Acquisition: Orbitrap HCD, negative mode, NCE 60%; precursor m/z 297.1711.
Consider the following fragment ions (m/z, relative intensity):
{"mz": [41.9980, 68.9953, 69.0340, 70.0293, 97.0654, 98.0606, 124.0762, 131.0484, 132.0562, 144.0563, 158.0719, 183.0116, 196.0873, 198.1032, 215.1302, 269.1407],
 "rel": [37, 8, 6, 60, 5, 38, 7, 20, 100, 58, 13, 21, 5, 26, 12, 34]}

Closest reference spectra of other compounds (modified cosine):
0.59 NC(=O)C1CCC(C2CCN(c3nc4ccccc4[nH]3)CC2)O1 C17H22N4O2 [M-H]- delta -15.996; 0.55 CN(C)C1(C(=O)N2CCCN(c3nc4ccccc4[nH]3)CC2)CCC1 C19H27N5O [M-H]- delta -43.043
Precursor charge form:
[M-H]-
Which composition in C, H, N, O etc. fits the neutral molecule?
C17H22N4O
Formula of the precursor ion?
C17H21N4O-
Fragment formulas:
144.0563 C8H6N3-; 132.0562 C7H6N3-; 98.0606 C5H8NO-; 70.0293 C3H4NO-; 41.9980 CNO-
Any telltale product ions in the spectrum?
41.9980 = cyanate
Substructures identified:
amide, benzene ring, piperidine, imidazole
Enter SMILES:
c1(N2CCC(NC(=O)C3CCC3)CC2)nc2ccccc2[nH]1
